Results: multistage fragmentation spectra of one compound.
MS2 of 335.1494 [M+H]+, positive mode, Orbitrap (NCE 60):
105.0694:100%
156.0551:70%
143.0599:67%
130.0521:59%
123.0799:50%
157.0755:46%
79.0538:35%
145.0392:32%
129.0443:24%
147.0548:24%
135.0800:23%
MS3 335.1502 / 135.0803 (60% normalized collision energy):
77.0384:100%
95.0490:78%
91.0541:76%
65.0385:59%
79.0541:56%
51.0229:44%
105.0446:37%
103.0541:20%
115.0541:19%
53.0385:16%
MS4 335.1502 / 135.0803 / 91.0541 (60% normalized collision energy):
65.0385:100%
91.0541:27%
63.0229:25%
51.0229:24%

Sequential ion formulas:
C19H19N4O2+, minus C10H8N4O gives C9H11O+, minus C2H4O gives C7H7+
Question: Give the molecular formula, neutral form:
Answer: C19H18N4O2
Question: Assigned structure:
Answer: Cc1cc(C)cc(OCC(=O)NN=Cc2cnc3ccccc3n2)c1
